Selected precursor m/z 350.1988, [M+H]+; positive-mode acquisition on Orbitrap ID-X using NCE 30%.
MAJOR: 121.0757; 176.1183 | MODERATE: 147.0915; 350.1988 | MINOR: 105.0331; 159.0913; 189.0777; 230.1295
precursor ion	C20H24N5O+
fragments	176.1183 C10H14N3+, 147.0915 C9H11N2+, 121.0757 C7H9N2+
formula	C20H23N5O
smiles	O=C(CN1CCN(c2ccccn2)CC1)N1N=CCC1c1ccccc1
name	1-(5-phenyl-4,5-dihydro-1H-pyrazol-1-yl)-2-[4-(pyridin-2-yl)piperazin-1-yl]ethanone
